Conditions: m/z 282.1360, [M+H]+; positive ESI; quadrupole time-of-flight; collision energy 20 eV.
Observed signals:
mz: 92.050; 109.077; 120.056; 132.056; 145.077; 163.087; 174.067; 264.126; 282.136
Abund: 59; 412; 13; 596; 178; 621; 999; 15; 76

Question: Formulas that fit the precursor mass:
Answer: C15H15N5O (+3.8 ppm), C11H20FNO6 (+4.5 ppm), C10H15F4N5 (+8.4 ppm); 19 CHNOPSFCl formulas within 10 ppm
Question: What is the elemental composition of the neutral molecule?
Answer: C15H15N5O
Question: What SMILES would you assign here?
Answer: N(CCC(=O)NCc1ccccn1)c1ccc(C#N)cn1
